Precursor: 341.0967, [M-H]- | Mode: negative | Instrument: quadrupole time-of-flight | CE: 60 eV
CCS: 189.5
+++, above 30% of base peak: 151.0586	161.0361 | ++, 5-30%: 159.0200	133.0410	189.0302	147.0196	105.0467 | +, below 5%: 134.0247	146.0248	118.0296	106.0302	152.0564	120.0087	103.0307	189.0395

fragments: 189.0302 C9H5N2O3-, 161.0361 C8H5N2O2-, 159.0200 C8H3N2O2-, 151.0586 C9H11S-, 133.0410 C7H5N2O-
formula: C18H18N2O3S
rdbe: 11
smiles: O=C1COc2ccc(NC(=O)c3cc4c(s3)CCCCC4)cc2N1
